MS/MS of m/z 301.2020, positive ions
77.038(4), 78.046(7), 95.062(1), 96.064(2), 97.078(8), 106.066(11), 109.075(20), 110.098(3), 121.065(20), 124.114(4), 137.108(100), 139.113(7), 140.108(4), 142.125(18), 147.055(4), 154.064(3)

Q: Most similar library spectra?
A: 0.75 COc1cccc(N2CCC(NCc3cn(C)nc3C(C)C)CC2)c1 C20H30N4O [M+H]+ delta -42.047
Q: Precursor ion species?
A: [M+H]+
Q: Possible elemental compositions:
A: C17H24N4O (-1.0 ppm), C9H26ClFN8 (-1.9 ppm), C12H24F4N4 (+3.4 ppm), C11H26F2N4O3 (-8.6 ppm), C9H25FN6O4 (+8.6 ppm); 12 CHNOPSFCl formulas within 10 ppm
Q: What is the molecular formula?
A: C17H24N4O
Q: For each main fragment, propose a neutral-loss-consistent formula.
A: 137.108 C8H13N2+, 121.065 C8H9O+, 109.075 C6H9N2+
Q: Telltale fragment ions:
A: 77.038 = phenyl
Q: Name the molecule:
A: 2-amino-N-methyl-N-{[1-methyl-3-(propan-2-yl)-1H-pyrazol-4-yl]methyl}-2-phenylacetamide
Q: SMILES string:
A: CC(C)c1nn(C)cc1CN(C)C(=O)C(N)c1ccccc1
Q: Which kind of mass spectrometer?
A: Bruker timsTOF Pro 2
Q: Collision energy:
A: 40 eV
Q: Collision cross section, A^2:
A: 175.2
